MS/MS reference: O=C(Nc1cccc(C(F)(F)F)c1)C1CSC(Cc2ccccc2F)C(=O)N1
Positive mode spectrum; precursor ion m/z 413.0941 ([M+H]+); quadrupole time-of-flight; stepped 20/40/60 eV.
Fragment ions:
{"peaks": [[109.0454, 43, "C7H6F+"], [133.0451, 8, "C9H6F+"], [137.0642, 8], [138.0720, 28], [146.0530, 13], [150.0716, 27, "C9H9FN+"], [153.0176, 53], [162.0717, 34, "C10H9FN+"], [179.0326, 45, "C10H8FS+"], [196.0590, 100, "C10H11FNS+"], [198.0571, 8], [216.0633, 11, "C10H9F3NO+"], [224.0543, 53, "C11H11FNOS+"], [282.0898, 30], [385.1002, 58, "C18H17F4N2OS+"], [413.0955, 65, "C19H17F4N2O2S+"]]}
Collision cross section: 195.6
